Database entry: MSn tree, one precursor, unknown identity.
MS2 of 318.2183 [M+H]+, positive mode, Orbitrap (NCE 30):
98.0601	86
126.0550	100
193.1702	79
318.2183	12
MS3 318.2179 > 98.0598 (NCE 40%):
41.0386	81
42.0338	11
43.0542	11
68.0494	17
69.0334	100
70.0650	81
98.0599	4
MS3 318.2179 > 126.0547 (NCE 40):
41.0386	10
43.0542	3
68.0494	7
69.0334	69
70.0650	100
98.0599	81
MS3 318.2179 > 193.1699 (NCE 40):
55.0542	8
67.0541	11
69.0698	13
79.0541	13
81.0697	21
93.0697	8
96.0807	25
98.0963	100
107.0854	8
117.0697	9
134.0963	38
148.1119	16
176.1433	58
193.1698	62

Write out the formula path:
C18H28N3O2+ -(C13H20N2O)-> C5H8NO+
C18H28N3O2+ -(C12H20N2)-> C6H8NO2+
C18H28N3O2+ -(C6H7NO2)-> C12H21N2+
1. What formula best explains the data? C18H27N3O2
2. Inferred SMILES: O=C1CCCN1CC(=O)N1N=C2CCCCC2C12CCCCC2
